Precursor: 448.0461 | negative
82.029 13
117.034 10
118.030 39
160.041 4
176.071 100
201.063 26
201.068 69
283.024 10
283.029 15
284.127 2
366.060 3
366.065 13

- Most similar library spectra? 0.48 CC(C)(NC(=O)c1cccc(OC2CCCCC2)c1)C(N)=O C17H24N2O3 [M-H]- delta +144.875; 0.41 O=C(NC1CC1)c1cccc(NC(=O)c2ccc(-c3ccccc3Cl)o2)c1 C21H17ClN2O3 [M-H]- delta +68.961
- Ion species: [M+HCOO]-
- Give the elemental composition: C19H15Cl2N3O3
- Write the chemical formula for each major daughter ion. 366.065 C19H13ClN3O3-; 176.071 C10H10NO2-; 160.041 C9H6NO2-; 118.030 C7H4NO-; 117.034 C8H5O-; 82.029 C4H4NO-
- Structure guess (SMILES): O=C(NC1CC1)c1cccc(OCc2nnc(-c3ccc(Cl)cc3Cl)o2)c1
- Which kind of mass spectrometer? Bruker timsTOF Pro 2
- Which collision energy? 40 eV
- CCS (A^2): 199.6
